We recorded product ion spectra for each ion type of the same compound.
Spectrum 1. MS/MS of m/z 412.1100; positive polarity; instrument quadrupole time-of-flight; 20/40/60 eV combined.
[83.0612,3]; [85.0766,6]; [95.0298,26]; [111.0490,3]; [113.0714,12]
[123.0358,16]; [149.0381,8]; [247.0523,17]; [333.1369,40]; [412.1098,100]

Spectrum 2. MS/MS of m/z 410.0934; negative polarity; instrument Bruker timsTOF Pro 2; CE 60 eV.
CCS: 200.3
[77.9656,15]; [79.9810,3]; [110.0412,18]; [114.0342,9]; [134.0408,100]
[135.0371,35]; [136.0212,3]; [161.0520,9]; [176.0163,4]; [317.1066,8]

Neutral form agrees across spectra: 411.1027 from 412.1100 as [M+H]+; 411.1007 from 410.0934 as [M-H]-.
Question: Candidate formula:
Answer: C16H18FN5O5S
Question: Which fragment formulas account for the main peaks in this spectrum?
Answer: from the [M+H]+ precursor, 333.1369 C16H18FN4O3+, 247.0523 C12H8FN2O3+, 149.0381 C4H9N2O2S+, 113.0714 C5H9N2O+, 95.0298 C6H4F+
Question: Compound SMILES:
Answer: c1cc(-n2nc(C(=O)N3CCN(S(N)(=O)=O)CC3)c(=O)cc2OC)ccc1F
Question: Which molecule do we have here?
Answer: 4-[1-(4-fluorophenyl)-6-methoxy-4-oxo-1,4-dihydropyridazine-3-carbonyl]piperazine-1-sulfonamide
